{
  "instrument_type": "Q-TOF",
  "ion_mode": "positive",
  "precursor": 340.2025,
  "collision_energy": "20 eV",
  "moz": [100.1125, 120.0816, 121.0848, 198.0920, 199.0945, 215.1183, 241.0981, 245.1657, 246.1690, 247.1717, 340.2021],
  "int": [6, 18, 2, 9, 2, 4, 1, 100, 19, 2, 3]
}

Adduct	[M+H]+
Candidate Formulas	C20H25N3O2 (+1.6 ppm), C10H23F2N9O2 (+2.8 ppm), C12H29N5O4S (+3.5 ppm), C14H27F2N3O4 (-5.1 ppm), C8H22F5N9 (+10.0 ppm); 29 CHNOPSFCl formulas within 10 ppm
Formula	C20H25N3O2
Fragments	245.1657 C15H21N2O+; 215.1183 C13H15N2O+; 198.0920 C13H12NO+; 120.0816 C8H10N+; 100.1125 C6H14N+
Smiles	O=C(NCc1ccc(Cn2ccccc2=O)cc1)NCC1CCCC1
